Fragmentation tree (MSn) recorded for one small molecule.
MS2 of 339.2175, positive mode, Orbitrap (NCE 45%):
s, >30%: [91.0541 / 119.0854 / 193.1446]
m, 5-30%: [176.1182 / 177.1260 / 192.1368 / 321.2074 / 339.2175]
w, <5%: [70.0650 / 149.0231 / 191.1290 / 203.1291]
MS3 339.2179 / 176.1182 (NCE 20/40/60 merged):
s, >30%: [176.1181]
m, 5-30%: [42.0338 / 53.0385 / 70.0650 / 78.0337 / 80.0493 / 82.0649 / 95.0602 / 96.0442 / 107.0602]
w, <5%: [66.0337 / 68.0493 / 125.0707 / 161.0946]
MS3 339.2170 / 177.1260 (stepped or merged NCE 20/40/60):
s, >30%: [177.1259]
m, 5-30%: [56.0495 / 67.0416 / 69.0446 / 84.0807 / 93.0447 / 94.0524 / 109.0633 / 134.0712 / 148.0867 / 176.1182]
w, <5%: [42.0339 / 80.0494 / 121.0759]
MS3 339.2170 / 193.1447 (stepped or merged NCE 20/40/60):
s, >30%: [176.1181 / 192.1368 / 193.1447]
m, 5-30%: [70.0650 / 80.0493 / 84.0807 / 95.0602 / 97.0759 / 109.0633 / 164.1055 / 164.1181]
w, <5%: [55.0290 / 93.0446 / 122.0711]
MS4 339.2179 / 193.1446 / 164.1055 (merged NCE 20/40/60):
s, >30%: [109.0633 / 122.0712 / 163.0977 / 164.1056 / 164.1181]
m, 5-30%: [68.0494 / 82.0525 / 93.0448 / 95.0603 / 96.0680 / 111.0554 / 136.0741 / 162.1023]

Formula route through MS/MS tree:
C20H27N4O+, minus C10H13NO gives C10H14N3+
C20H27N4O+, minus C10H12NO gives C10H15N3+
C20H27N4O+, minus C10H10O gives C10H17N4+, minus C2H5 gives C8H12N4+
Precursor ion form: [M+H]+. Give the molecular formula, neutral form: C20H26N4O. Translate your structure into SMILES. CCC(C(=O)NCc1cc(C)nc(N2CCCC2)n1)c1ccccc1.
